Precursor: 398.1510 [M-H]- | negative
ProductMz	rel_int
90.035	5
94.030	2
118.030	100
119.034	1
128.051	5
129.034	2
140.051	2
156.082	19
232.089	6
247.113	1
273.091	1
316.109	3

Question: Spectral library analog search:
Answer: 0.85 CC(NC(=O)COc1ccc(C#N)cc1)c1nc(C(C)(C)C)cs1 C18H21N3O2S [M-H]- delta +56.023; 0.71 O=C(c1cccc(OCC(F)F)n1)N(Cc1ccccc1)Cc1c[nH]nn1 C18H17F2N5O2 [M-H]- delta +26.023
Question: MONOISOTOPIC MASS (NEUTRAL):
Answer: 399.1583
Question: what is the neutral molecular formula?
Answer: C24H21N3O3
Question: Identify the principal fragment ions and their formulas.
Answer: 232.089 C15H10N3-, 156.082 C11H10N-, 118.030 C7H4NO-
Question: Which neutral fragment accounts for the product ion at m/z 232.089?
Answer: C9H10O3
Question: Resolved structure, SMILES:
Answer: CCc1ccc(C2c3c(-c4ccccc4O)n[nH]c3C(=O)N2Cc2ccco2)cc1
Question: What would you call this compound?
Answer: 4-(4-ethylphenyl)-5-[(furan-2-yl)methyl]-3-(2-hydroxyphenyl)-1H,4H,5H,6H-pyrrolo[3,4-c]pyrazol-6-one
Question: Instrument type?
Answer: Bruker timsTOF Pro 2
Question: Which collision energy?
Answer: 60 eV
Question: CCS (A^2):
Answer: 200.2
